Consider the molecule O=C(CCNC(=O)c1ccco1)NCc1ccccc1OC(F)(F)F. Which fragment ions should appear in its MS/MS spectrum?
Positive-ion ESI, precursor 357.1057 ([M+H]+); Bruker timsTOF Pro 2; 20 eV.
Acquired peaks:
| m/z | rel. int. | ion |
|---|---|---|
| 95.0133 | 5 | C5H3O2+ |
| 124.0398 | 22 | C6H6NO2+ |
| 166.0504 | 100 | C8H8NO3+ |
| 175.0372 | 5 | C8H6F3O+ |
| 192.0637 | 4 | C8H9F3NO+ |
| 246.0745 | 7 | C11H11F3NO2+ |
| 357.1069 | 10 | C16H16F3N2O4+ |
